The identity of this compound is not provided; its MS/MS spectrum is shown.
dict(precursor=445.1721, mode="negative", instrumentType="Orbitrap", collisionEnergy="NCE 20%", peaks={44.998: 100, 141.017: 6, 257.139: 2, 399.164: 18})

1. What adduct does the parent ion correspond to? [M+HCOO]-
2. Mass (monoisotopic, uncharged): 400.1733
3. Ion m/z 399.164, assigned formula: C21H24FN4OS-
4. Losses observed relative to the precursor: CH2O2 (formic acid from the adduct) to 399.164
5. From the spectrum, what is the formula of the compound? C21H25FN4OS
6. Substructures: amide, thioether, benzene ring, piperidine, aryl fluoride
7. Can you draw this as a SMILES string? O=C(CSc1ccc(F)cc1)NC1CCN(c2cc3c(nn2)CCCC3)CC1
